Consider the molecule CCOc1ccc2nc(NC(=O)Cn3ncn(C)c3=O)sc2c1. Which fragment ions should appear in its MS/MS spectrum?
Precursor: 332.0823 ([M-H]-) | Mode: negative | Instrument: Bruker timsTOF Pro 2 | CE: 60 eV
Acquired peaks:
>30%:
135.9855; 162.9972
5-30%:
190.9924; 108.9749
<5%:
135.0017; 84.9758
